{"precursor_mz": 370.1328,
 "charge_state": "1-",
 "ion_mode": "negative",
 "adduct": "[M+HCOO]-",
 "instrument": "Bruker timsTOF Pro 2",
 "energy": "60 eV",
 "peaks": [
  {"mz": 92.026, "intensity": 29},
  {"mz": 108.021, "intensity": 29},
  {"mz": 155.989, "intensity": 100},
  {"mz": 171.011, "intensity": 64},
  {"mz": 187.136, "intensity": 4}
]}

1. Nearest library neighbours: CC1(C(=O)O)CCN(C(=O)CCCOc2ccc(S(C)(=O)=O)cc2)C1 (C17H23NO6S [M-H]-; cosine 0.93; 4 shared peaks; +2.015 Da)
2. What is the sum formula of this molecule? C16H23NO4S
3. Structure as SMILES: CS(=O)(=O)c1ccc(OCC(=O)NC2CCCCCC2)cc1
